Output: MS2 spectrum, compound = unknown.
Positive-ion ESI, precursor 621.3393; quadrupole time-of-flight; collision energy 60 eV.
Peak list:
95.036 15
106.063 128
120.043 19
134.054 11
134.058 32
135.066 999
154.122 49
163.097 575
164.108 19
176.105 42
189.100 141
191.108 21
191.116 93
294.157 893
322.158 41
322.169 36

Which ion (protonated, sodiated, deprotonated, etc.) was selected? [2M+Na]+
Neutral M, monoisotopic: 299.1746
Which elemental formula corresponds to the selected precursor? C32H42N10NaO2+
MS2 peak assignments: 176.105 C9H15NNaO+, 154.122 C9H16NO+, 134.058 C6H9NNaO+, 106.063 C5H9NNa+
Can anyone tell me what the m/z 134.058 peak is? C6H9NNaO+
What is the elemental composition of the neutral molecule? C16H21N5O
How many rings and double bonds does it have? 9
List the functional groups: amide; benzene ring
Any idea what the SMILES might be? O=C(CCCn1nnc(-c2ccccc2)n1)NCC1CCC1
